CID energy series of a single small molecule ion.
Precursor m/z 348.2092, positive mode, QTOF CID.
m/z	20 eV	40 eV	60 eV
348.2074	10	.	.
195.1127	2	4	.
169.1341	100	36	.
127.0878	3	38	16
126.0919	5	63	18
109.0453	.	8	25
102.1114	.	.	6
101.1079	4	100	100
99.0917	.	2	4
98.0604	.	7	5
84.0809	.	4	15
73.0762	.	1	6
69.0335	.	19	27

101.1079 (C5H13N2+) becomes the base peak at high energy, while 169.1341 (C9H17N2O+) holds that role at low energy.
adduct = [M+H]+
fragments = 169.1341 C9H17N2O+, 127.0878 C6H11N2O+, 126.0919 C7H12NO+, 109.0453 C7H6F+, 101.1079 C5H13N2+, 84.0809 C5H10N+, 69.0335 C4H5O+
formula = C19H26FN3O2
smiles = CC(Cc1ccccc1F)NC(=O)N1CCCN(C(=O)C2CC2)CC1
